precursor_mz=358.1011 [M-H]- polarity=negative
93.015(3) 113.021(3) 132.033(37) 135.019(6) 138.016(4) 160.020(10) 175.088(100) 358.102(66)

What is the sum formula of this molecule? C18H15F2N3O3. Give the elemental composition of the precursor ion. C18H14F2N3O3-. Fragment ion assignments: 160.020 C9H3FNO-, 135.019 C6H3N2O2-, 93.015 C6H2F-. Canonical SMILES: CC(C)Oc1ccc(NC(=O)c2cc(-c3c(F)cccc3F)no2)cn1. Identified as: 3-(2,6-difluorophenyl)-N-[6-(propan-2-yloxy)pyridin-3-yl]-1,2-oxazole-5-carboxamide. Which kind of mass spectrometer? Bruker timsTOF Pro 2. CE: 20/40/60 eV combined. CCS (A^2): 192.6.
